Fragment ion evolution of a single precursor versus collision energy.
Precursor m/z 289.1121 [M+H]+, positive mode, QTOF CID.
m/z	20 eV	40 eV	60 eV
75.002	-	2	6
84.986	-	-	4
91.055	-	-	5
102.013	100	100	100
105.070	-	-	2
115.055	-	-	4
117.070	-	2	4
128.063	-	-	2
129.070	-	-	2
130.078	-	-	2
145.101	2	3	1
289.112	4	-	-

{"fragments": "102.013 C2H4N3S+", "formula": "C14H16N4OS", "smiles": "O=C(NCC1CCCc2ccccc21)Nc1nncs1", "name": "1-[(1,2,3,4-tetrahydronaphthalen-1-yl)methyl]-3-(1,3,4-thiadiazol-2-yl)urea"}
